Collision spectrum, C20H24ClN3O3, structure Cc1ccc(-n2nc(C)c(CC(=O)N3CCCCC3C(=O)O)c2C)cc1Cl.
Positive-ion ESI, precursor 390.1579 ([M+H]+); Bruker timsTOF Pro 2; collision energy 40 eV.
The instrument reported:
++ [5-30%]: m/z 84.0810	261.0800	390.1579
+++ [30-100%]: m/z 233.0849	279.0903
Ion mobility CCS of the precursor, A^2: 199.6
